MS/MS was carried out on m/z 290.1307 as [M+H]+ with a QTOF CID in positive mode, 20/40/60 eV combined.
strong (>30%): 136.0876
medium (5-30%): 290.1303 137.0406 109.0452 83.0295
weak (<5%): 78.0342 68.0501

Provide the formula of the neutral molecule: C15H16FN3O2. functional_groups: ester, benzene ring, aryl fluoride. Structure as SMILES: Cc1cc(C(=O)OCc2nnc(C)n2C2CC2)ccc1F.
